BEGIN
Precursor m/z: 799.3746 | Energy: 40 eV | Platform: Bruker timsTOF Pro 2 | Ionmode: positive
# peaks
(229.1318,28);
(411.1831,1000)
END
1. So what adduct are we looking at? [2M+Na]+
2. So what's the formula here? C20H28N4O2S
3. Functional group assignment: aniline nitrogen; urea; benzene ring; piperazine; thiazole
4. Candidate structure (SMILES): CCOc1ccccc1N1CCN(C(=O)NCCc2ncc(CC)s2)CC1
5. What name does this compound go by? 4-(2-ethoxyphenyl)-N-[2-(5-ethyl-1,3-thiazol-2-yl)ethyl]piperazine-1-carboxamide
